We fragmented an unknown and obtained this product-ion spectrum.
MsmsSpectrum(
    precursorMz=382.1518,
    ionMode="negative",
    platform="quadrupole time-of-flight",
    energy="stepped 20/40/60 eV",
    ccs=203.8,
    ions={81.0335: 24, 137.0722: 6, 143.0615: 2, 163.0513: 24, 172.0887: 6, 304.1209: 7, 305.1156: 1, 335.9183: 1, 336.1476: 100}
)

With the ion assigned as [M+HCOO]-, the free molecule has mass 382.1518 - 44.9982 = 337.1536.
Within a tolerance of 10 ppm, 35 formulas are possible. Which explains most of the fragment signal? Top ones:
C18H19N5O2 -0.8 ppm, 99%
C13H20ClN9 +1.7 ppm, 99%
C15H20FN5O3 -4.2 ppm, 99%
Peak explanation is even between C18H19N5O2 and C13H20ClN9. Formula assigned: C18H19N5O2 (-0.8 ppm, RDBE 12).
Consistent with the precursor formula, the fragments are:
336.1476 C18H18N5O2-, loss of formic acid from the adduct (CH2O2)
304.1209 C17H14N5O-, loss of C2H6O3
172.0887 C10H10N3-, loss of C9H10N2O4
163.0513 C8H7N2O2-, loss of C11H13N3O2
137.0722 C7H9N2O-, loss of C12H11N3O3
Substructure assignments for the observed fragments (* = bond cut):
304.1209 *c1ncccc1CNC(=O)Nc1cnn(Cc2ccccc2)c1
172.0887 *Nc1cnn(Cc2ccccc2)c1
163.0513 *C(=O)NCc1cccnc1OC
137.0722 *NCc1cccnc1OC
Final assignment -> 3-(1-benzyl-1H-pyrazol-4-yl)-1-[(2-methoxypyridin-3-yl)methyl]urea, C18H19N5O2, COc1ncccc1CNC(=O)Nc1cnn(Cc2ccccc2)c1
